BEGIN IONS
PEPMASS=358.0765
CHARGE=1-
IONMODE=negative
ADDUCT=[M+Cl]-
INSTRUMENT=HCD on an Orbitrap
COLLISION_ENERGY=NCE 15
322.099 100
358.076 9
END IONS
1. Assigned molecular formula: C18H14FN3O2
2. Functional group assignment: amide; lactam; nitrile; benzene ring; aryl fluoride
3. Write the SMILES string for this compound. N#Cc1ccc(C(=O)NC2CCN(c3ccc(F)cc3)C2=O)cc1
